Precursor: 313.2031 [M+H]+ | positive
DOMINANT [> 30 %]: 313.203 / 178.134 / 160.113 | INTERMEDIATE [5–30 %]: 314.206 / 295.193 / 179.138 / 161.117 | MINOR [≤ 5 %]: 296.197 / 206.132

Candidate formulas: C18H24N4O (+2.6 ppm), C14H29FO6 (+3.2 ppm), C13H30FN2O3P (-6.4 ppm), C17H28O5 (+6.9 ppm); 19 CHNOPSFCl formulas within 10 ppm. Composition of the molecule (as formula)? C18H24N4O. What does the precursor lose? H2O (water) to 295.193. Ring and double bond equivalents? 9. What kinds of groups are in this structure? lactam; benzene ring; pyrazole. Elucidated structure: C1(=O)C(Nc2cnn(CCC)c2)CCCN1c1ccc(C)cc1. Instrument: Bruker timsTOF Pro 2. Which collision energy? 20 eV. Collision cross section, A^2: 183.7.
